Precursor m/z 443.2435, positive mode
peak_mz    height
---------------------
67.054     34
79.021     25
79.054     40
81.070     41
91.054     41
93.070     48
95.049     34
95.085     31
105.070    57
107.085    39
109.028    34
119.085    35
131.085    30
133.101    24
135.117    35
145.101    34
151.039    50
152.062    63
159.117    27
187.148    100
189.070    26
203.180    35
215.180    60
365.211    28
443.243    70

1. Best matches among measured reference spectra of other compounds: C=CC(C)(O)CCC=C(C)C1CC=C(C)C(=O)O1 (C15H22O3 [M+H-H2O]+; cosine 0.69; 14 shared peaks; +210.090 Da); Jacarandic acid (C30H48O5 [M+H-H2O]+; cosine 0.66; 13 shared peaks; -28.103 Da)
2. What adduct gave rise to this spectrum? [M+H]+
3. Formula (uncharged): C26H34O6
4. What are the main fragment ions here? 215.180 C16H23+, 187.148 C14H19+, 105.070 C8H9+
5. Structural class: Lipids and lipid-like molecules > Steroids and steroid derivatives > Steroid lactones
6. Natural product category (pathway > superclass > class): Terpenoids / Steroids
7. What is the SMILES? CC(=O)OC1C(c2ccc(=O)oc2)C2(C)CCC3C(CCC4CC(O)CCC43C)C23OC13
8. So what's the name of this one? Cinobufagin
9. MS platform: Orbitrap ID-X, MSn scans merged into one pseudo-MS2
10. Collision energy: NCE 20/30/40/60 merged
